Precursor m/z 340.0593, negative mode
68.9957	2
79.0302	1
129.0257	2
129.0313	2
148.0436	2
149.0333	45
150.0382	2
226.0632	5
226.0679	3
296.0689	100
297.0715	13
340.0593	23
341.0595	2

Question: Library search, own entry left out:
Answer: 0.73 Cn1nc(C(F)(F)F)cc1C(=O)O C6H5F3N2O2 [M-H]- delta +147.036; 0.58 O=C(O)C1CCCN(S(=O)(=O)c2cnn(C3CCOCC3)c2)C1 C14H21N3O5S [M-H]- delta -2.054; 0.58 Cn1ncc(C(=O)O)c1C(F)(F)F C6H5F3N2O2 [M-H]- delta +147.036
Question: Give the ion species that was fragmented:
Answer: [M-H]-
Question: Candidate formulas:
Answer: C11H14F3N3O4S (+2.5 ppm), C9H18ClF2NO8 (-6.8 ppm), C15H6F3N7 (+8.5 ppm); 101 CHNOPSFCl formulas within 10 ppm
Question: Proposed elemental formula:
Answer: C11H14F3N3O4S
Question: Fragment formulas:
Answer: 296.0689 C10H13F3N3O2S-, 226.0632 C7H11F3N3S-, 149.0333 C5H4F3N2-
Question: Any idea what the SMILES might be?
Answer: Cn1ncc(S(=O)(=O)N2CCCC(C(=O)O)C2)c1C(F)(F)F
Question: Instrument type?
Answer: Bruker timsTOF Pro 2
Question: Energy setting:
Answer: stepped 20/40/60 eV
Question: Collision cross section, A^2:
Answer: 161.1
